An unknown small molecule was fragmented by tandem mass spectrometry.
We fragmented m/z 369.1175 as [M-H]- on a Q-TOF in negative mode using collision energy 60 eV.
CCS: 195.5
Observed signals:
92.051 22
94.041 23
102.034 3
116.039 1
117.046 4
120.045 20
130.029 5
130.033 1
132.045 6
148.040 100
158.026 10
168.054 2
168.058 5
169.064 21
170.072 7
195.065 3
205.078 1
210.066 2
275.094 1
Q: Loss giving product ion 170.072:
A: C9H7F2NO2
Q: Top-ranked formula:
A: C19H16F2N4O2
Q: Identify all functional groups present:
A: amide; aniline nitrogen; benzene ring; pyrimidine
Q: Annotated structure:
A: Cc1cc(NC(=O)c2cccc(Nc3ncccn3)c2)ccc1OC(F)F
